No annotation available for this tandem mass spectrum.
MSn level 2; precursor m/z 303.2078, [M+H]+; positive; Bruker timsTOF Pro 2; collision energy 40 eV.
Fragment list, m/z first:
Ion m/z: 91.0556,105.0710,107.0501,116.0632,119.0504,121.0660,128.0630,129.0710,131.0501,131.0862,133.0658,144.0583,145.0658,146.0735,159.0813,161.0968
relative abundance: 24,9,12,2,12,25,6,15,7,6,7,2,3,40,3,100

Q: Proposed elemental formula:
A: C18H26N2O2
Q: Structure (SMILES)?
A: O=C(NC(c1ccc(OC)cc1)C1CC1)N(C(C)C)C1CC1
Q: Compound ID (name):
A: 3-cyclopropyl-1-[cyclopropyl(4-methoxyphenyl)methyl]-3-(propan-2-yl)urea
